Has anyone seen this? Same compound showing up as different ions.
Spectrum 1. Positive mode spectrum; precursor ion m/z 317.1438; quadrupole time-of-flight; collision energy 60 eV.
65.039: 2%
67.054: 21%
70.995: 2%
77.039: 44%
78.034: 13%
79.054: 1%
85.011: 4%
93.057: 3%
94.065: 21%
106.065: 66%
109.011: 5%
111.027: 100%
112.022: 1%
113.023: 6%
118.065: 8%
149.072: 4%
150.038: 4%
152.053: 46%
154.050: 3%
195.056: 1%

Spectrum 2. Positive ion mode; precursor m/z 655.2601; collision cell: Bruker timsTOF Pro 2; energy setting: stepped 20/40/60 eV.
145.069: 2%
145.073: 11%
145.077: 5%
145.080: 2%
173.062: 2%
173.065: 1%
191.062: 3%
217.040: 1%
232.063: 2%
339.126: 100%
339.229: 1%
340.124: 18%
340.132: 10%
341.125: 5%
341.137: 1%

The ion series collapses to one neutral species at 316.1365 from 317.1438 as [M+H]+, 316.1354 from 655.2601 as [2M+Na]+.
Question: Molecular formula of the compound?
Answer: C16H20N4OS
Question: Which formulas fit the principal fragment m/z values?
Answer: from the [2M+Na]+ precursor, 339.126 C16H20N4NaOS+
Question: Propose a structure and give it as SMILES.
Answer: Cc1nc2c(s1)C(NC(=O)NCCc1ccccn1)CCC2
